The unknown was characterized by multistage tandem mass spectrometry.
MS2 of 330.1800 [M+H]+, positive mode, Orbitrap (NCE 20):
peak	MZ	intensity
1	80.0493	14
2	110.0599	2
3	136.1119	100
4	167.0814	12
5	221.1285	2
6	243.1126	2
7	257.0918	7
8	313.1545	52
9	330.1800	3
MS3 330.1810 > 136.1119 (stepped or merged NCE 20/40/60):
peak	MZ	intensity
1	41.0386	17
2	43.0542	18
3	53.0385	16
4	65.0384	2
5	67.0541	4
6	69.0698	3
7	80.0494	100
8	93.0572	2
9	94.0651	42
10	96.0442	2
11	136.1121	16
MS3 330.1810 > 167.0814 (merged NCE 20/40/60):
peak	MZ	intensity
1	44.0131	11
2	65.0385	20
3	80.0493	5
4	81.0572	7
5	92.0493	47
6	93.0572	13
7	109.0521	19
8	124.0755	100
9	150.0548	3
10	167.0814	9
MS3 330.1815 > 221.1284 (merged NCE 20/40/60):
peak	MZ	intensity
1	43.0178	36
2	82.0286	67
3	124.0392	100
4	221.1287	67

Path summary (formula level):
C18H24N3O3+ -(C9H10N2O3)-> C9H14N+
C18H24N3O3+ -(C10H13NO)-> C8H11N2O2+
C18H24N3O3+ -(C6H7NO)-> C12H17N2O2+
Formula: C18H23N3O3
Smiles: COc1ccc(C(N)=O)cc1NC(=O)C(CC(C)C)n1cccc1
